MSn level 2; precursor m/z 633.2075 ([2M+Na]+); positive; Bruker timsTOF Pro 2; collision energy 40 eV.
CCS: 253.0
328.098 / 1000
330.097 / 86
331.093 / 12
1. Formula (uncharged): C16H19NO3S
2. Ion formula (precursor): C32H38N2NaO6S2+
3. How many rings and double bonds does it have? 8
